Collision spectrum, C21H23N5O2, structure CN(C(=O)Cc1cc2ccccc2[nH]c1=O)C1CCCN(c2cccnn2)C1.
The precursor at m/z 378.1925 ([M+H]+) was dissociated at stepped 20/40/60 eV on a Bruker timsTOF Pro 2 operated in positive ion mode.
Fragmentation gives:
    108.0561 (14) = C5H6N3+
    120.0561 (6) = C6H6N3+
    130.0654 (18) = C9H8N+
    134.0716 (12) = C7H8N3+
    158.0603 (68) = C10H8NO+
    162.1030 (75) = C9H12N3+
    186.0554 (11) = C11H8NO2+
    193.1451 (100) = C10H17N4+
    378.1930 (38) = C21H24N5O2+
CCS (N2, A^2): 185.4
